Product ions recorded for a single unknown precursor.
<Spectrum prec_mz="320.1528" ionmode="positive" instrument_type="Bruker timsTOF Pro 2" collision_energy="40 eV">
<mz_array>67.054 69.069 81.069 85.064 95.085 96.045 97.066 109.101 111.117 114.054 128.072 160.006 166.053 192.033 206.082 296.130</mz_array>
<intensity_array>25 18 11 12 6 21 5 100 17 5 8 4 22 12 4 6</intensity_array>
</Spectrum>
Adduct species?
[M+H]+
Neutral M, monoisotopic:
319.1453
Peak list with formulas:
166.053 C5H12NO3S+, 109.101 C8H13+, 67.054 C5H7+
Ion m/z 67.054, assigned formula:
C5H7+
What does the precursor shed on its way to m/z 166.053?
C9H14O2
Predicted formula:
C14H25NO5S
Notes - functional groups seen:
amide; sulfone; methoxy
Annotated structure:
COC1CS(=O)(=O)CC1NC(=O)C1CC(C)(C)OC1(C)C
